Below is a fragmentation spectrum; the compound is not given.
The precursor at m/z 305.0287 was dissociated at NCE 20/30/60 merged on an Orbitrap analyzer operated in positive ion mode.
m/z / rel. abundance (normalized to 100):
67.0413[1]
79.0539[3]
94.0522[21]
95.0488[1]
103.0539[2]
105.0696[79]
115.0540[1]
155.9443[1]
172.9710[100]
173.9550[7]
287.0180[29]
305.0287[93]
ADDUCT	[M+H]+
FORMULA	C14H13BrN2O
SMILES	Cc1ccccc1CC(=O)Nc1ccc(Br)cn1
